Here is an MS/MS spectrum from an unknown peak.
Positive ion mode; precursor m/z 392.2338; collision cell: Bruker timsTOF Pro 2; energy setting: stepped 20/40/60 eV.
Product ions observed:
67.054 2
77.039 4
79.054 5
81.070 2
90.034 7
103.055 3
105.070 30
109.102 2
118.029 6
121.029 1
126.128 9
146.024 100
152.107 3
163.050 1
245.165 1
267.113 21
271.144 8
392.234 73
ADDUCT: [M+H]+
PRECURSOR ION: C24H30N3O2+
DIAGNOSTIC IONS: 77.039 = phenyl
FORMULA: C24H29N3O2
RDBE: 12
SMILES: O=C(NCCc1ccccc1)c1ccc(NC(=O)N2CCC(C3CCC3)C2)cc1
